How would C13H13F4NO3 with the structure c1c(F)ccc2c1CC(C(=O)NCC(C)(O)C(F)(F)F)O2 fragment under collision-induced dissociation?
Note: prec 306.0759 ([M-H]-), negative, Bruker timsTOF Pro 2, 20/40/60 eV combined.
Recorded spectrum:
(68.9958,71)
(111.0253,43)
(135.0254,61)
(137.0410,389)
(151.0565,44)
(165.0354,76)
(192.0472,154)
(193.0668,27)
(218.0625,200)
(236.0729,999)
(306.0772,122)
Ion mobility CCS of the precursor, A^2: 163.1
